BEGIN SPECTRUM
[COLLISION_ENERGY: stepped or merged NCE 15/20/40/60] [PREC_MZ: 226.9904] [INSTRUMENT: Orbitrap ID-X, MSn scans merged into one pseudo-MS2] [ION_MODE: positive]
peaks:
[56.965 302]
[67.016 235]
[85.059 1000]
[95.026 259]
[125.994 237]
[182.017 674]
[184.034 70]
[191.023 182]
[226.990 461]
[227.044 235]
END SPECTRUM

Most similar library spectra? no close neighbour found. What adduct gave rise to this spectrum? [M+Na]+. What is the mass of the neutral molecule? 204.0010. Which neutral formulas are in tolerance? C8H9ClO2S (0.0 ppm), C7H9O3PS (+0.9 ppm), C3H10Cl2N4S (+4.2 ppm), C4H7F3N2S2 (+4.4 ppm); 7 CHNOPSFCl formulas within 5 ppm. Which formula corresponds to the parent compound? C7H9O3PS. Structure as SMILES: CP(C)(=O)c1csc(C(=O)O)c1.
